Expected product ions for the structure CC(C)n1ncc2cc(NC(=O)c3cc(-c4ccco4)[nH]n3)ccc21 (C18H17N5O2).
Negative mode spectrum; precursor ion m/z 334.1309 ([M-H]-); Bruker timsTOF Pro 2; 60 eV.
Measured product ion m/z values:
    92.0144[100.0]
    131.0495[34.1]
    133.0402[9.1] [C7H5N2O-]
    158.0361[7.0] [C8H4N3O-]
    65.0147[6.6] [C3HN2-]
    105.0452[6.0] [C6H5N2-]
    68.0141[4.0]
    155.0485[3.9]
    64.0183[2.5]
CCS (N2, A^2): 191.2
